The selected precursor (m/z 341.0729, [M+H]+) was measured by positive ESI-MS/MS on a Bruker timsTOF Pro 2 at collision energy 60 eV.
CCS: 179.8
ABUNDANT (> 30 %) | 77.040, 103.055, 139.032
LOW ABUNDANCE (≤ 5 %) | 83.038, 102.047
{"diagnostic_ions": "77.040 = phenyl", "formula": "C15H17ClN2O3S", "rdbe": "8", "smiles": "CC(c1ccc(Cl)cc1)N(C1CC1)S(=O)(=O)Cc1ccno1"}
